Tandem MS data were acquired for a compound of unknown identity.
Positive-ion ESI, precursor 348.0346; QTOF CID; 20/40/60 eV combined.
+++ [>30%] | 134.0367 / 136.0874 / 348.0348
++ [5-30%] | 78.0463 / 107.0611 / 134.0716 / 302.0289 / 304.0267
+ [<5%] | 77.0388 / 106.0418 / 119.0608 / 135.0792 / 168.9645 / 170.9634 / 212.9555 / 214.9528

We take [M+H]+, so the intact neutral weighs 348.0346 - 1.0073 = 347.0273 Da.
Allowing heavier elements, C15H14BrN3O2 fits at +1.1 ppm (RDBE 10).
Proposed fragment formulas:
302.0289 C14H13BrN3+, loss of formic acid (or H2O + CO) (CH2O2)
212.9555 C8H6BrO2+, loss of C7H9N3
136.0874 C7H10N3+, loss of C8H5BrO2
134.0716 C7H8N3+, loss of C8H7BrO2
134.0367 C6H4N3O+, loss of C9H11BrO
107.0611 C6H7N2+, loss of C9H8BrNO2
106.0418 C5H4N3+, loss of C10H11BrO2
78.0463 C6H6+, loss of C9H9BrN3O2
77.0388 C6H5+, loss of C9H10BrN3O2; phenyl
Fragment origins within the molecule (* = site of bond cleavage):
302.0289 *C(c1cccc(Br)c1)N1CCc2nccnc2C1
212.9555 *C(C(=O)O)c1cccc(Br)c1
136.0874 *N1CCc2nccnc2C1
134.0716 *N1CCc2nccnc2C1
Conclusion: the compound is O=C(O)C(c1cccc(Br)c1)N1CCc2nccnc2C1, formula C15H14BrN3O2.
